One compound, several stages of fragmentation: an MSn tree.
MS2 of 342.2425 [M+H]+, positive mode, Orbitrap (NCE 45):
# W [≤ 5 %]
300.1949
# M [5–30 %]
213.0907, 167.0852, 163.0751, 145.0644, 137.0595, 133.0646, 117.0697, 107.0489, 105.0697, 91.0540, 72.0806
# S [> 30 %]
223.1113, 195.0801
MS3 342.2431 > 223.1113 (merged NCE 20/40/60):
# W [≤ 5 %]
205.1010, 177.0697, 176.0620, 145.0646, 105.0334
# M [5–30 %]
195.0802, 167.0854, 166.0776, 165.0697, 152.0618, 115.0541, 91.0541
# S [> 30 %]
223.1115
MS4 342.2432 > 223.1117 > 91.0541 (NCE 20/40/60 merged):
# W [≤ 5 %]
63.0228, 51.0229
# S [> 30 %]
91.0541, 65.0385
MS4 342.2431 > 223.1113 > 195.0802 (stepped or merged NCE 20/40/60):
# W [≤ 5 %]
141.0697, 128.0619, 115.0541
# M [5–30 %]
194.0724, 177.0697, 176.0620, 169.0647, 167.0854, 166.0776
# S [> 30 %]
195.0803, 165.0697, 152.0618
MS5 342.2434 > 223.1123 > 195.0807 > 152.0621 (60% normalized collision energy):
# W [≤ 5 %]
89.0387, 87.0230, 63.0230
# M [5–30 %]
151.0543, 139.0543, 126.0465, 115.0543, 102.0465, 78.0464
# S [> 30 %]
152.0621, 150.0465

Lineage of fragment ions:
C22H32NO2+ -(C6H17NO)-> C16H15O+ -(C9H8O)-> C7H7+
C22H32NO2+ -(C6H17NO)-> C16H15O+ -(C2H4)-> C14H11O+ -(C2H3O)-> C12H8+
Formula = C22H31NO2
Class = Benzenoids > Benzene and substituted derivatives > Diphenylmethanes
Smiles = CC(C)N(CCC(c1ccccc1)c1cc(CO)ccc1O)C(C)C
Name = Desfesoterodine
